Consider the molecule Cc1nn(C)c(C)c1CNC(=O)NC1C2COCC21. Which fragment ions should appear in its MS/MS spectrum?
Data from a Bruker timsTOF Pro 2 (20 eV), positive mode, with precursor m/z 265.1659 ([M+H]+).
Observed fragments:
              m/z RelativeIntensity        annotation
-----------------------------------------------------
          123.092               100          C7H11N2+
          111.092                48          C6H11N2+
          265.166                48       C13H21N4O2+
          166.098                15         C8H12N3O+
